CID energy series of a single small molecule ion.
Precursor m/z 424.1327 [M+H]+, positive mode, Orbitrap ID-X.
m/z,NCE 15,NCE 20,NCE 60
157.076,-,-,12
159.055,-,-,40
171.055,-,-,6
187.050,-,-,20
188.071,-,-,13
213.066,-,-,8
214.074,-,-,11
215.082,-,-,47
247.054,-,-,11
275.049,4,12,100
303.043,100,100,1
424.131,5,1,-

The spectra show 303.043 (C14H11N2O4S+) as the strongest signal at low energy, with 275.049 (C13H11N2O3S+) taking its place at high energy.
Question: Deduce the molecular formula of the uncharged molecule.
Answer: C22H21N3O4S
Question: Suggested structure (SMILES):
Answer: Cc1ccc(NC(=O)CSc2nccn(-c3ccc4c(c3)OCCO4)c2=O)c(C)c1
